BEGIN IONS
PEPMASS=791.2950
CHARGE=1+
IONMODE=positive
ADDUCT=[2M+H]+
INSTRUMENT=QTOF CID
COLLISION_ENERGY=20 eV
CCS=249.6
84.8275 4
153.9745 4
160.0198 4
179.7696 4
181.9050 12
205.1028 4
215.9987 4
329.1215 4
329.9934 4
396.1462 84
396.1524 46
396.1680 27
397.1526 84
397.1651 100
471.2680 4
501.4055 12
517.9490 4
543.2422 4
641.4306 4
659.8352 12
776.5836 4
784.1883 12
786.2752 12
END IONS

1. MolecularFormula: C22H19F2N3O2
2. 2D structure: O=C(NC1CCCN(Cc2ccc(F)cc2F)C1=O)c1nccc2ccccc12
